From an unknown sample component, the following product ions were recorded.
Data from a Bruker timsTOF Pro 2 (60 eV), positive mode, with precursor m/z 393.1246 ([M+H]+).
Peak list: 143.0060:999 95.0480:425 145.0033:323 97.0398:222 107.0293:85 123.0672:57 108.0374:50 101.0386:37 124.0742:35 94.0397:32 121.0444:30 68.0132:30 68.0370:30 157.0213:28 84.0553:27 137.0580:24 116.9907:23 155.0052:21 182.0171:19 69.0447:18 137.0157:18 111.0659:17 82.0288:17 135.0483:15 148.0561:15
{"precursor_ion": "C17H19ClFN6O2+", "fragments": "121.0444 C8H6F+; 97.0398 C4H5N2O+; 94.0397 C4H4N3+", "formula": "C17H18ClFN6O2", "rdbe": "11", "groups": "amide; benzene ring; aryl fluoride; aryl chloride", "smiles": "Cc1nc(Cn2cc(C(=O)NCC(C)(C)c3cccc(Cl)c3F)nn2)no1"}
